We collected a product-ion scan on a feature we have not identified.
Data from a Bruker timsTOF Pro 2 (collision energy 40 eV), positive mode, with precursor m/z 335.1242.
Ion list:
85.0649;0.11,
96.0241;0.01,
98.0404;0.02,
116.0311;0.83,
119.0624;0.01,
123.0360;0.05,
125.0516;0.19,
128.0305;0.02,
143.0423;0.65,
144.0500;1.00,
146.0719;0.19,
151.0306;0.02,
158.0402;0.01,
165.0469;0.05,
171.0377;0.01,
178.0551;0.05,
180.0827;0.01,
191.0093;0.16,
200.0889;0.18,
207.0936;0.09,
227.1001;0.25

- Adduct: [M+H]+
- Based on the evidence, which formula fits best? C14H20F2N2O3S
- Which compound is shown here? N-[2,4-difluoro-5-(propane-1-sulfonamido)phenyl]pentanamide
- Give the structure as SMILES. C(CC)S(=O)(=O)Nc1cc(NC(=O)CCCC)c(F)cc1F
